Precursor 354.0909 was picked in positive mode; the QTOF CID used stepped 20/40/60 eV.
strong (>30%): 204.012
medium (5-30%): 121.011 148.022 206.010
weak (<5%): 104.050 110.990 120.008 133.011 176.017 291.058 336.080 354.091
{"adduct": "[M+H]+", "neutral_mass": "353.0834", "formula": "C18H15N3O3S", "fragments": "336.080 C18H14N3O2S+, 204.012 C10H6NO2S+, 148.022 C8H6NS+, 120.008 C6H2NO2+, 104.050 C7H6N+", "smiles": "s1cccc1-c1ccc(C(=O)Nc2ccc(CC(N)=O)cc2)c(=O)[nH]1"}
